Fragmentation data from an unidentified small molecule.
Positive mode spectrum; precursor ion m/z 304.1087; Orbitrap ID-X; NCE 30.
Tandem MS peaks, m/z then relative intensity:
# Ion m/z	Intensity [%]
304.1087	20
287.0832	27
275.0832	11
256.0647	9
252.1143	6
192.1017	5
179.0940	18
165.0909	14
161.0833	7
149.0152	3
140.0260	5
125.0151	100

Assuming [M+H]+, subtracting the adduct gives 304.1087 - 1.0073 = 303.1014 Da for the neutral.
27 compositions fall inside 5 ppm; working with C17H18ClNO2 (-3.9 ppm; RDBE 9).
Going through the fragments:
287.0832 C17H16ClO2+, loss of ammonia (H3N)
275.0832 C16H16ClO2+, loss of CH3N
256.0647 C16H13ClO+, loss of CH6NO
192.1017 C11H14NO2+, loss of C6H5Cl
179.0940 C10H13NO2+, loss of C7H6Cl
165.0909 C10H13O2+, loss of C7H6ClN
161.0833 C10H11NO+, loss of C7H8ClO
140.0260 C7H7ClN+, loss of C10H12O2
125.0151 C7H6Cl+, loss of C10H13NO2; chlorobenzyl
Which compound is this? 1-(4-chlorophenyl)-6,7-dimethoxy-1,2,3,4-tetrahydroisoquinoline, C17H18ClNO2, SMILES COc1cc2c(cc1OC)C(c1ccc(Cl)cc1)NCC2.
